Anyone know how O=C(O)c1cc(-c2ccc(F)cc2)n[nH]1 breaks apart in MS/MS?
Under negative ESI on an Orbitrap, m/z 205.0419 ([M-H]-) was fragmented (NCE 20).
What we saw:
STRONG (> 30 %) at m/z 161.052.
MEDIUM (5–30 %) at m/z 40.019; 120.025.
WEAK (≤ 5 %) at m/z 141.045; 205.042.
